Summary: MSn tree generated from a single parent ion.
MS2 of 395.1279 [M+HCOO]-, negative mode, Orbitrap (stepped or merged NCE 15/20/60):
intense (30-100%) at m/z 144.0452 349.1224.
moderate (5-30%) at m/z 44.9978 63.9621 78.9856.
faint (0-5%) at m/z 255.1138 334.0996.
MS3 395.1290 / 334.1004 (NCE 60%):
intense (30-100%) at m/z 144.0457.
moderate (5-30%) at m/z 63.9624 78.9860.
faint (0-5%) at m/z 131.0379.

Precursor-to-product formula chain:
C18H23N2O6S-, minus C2H5O2 gives C16H18N2O4S-
Question: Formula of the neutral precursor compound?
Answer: C17H22N2O4S
Question: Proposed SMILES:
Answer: c12ccc(OC)cc1c(CC(=O)N1CCC(CS(C)(=O)=O)C1)c[nH]2
